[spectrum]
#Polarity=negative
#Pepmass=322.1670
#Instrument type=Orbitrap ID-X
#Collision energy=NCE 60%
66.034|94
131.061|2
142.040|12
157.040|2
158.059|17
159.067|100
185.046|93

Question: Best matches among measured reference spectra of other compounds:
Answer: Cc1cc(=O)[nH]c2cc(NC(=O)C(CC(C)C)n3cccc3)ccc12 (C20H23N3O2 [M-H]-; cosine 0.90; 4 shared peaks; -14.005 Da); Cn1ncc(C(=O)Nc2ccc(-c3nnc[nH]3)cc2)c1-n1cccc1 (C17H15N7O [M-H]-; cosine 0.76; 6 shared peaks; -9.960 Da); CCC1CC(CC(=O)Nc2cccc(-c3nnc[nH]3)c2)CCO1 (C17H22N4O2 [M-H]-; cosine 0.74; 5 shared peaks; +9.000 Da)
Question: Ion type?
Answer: [M-H]-
Question: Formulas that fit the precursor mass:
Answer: C10H25N7O3S (+1.0 ppm), C18H21N5O (-1.0 ppm), C10H23ClFN9 (-1.9 ppm), C15H27F2NO2S (+3.8 ppm); 11 CHNOPSFCl formulas within 5 ppm
Question: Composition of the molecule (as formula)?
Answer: C18H21N5O
Question: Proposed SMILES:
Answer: CC(C)CC(C(=O)Nc1cccc(-c2ncn[nH]2)c1)n1cccc1
